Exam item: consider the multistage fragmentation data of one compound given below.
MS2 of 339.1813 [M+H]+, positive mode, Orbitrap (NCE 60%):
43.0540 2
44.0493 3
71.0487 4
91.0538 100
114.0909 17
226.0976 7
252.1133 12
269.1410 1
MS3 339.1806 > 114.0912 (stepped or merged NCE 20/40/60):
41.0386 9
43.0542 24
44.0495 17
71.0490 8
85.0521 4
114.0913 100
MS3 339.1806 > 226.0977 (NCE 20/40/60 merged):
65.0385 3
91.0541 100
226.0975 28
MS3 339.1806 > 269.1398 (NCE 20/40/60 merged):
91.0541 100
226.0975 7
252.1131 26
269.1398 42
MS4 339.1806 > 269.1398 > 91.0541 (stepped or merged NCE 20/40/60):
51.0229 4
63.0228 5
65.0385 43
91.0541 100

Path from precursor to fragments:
C19H23N4O2+ -(C13H11N3O)-> C6H12NO+
C19H23N4O2+ -(C6H11NO)-> C13H12N3O+
C19H23N4O2+ -(C4H6O)-> C15H17N4O+ -(C8H10N4O)-> C7H7+
Q: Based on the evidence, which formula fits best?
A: C19H22N4O2
Q: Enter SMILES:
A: CCCC(=O)NCCn1c(=O)n(Cc2ccccc2)c2cccnc21
Q: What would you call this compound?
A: N-(2-{1-BENZYL-2-OXO-1H,2H,3H-IMIDAZO[4,5-B]PYRIDIN-3-YL}ETHYL)BUTANAMIDE
